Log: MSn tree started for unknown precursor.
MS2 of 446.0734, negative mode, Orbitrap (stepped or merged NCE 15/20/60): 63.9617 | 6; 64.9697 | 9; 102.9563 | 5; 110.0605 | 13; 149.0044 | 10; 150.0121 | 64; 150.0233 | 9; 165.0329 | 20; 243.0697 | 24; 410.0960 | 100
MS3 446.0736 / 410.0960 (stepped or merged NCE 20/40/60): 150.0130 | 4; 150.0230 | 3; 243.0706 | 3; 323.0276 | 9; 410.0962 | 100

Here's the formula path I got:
C16H21ClN5O4S2-, minus ClH gives C16H20N5O4S2-
Adduct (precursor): [M+Cl]-. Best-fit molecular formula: C16H21N5O4S2. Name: N-(2,1,3-BENZOTHIADIAZOL-4-YL)-1-(MORPHOLINE-4-SULFONYL)PIPERIDINE-4-CARBOXAMIDE. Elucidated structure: O=C(Nc1cccc2nsnc12)C1CCN(S(=O)(=O)N2CCOCC2)CC1.
